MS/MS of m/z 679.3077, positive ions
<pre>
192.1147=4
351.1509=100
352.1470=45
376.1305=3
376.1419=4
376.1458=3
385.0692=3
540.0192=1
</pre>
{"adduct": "[2M+Na]+", "formula": "C19H21FN2O2", "instrument": "Bruker timsTOF Pro 2", "collision_energy": "60 eV", "ccs": "267.7"}
